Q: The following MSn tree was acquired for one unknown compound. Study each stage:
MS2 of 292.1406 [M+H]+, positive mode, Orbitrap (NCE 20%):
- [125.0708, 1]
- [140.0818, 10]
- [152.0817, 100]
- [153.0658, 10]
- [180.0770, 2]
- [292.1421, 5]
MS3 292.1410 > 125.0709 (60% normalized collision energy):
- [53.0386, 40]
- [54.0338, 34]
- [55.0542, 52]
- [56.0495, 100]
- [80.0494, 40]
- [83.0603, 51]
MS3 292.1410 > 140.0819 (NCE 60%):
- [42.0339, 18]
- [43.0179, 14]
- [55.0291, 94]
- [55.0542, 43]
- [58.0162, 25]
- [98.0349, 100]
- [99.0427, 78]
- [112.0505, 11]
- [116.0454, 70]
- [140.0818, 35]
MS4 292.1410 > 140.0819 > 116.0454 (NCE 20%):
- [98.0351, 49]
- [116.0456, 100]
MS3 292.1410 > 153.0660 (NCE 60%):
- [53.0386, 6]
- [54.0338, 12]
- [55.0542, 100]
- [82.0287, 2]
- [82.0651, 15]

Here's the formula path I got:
C13H18N5O3+ -(C7H9N3O2)-> C6H9N2O+
C13H18N5O3+ -(C7H8N2O2)-> C6H10N3O+
C13H18N5O3+ -(C6H9N3O)-> C7H9N2O2+
1. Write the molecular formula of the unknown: C13H17N5O3
2. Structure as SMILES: Cc1noc(C)c1NC(=O)Cn1nc2n(c1=O)CCCC2
